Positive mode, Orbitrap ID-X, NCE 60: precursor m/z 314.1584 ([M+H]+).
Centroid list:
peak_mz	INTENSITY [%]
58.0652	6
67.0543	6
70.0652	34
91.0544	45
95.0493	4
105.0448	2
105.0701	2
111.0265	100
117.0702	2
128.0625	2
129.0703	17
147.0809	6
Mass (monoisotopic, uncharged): 313.1500
Q: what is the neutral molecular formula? C19H23NOS
Any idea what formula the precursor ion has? C19H24NOS+
Label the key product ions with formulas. 147.0809 C10H11O+, 129.0703 C10H9+, 111.0265 C6H7S+, 95.0493 C6H7O+, 91.0544 C7H7+, 70.0652 C4H8N+, 67.0543 C5H7+, 58.0652 C3H8N+
Which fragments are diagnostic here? 91.0544 = benzyl/tropylium
What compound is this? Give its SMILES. c1csc(CCN(C(=O)CCCc2ccccc2)C2CC2)c1
